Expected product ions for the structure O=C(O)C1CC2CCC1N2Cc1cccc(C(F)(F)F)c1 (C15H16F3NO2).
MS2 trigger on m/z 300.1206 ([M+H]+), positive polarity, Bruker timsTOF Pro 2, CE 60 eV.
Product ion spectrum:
159.0423:100 139.0359:10 119.0298:14 109.0454:76 99.0237:4 83.0301:4
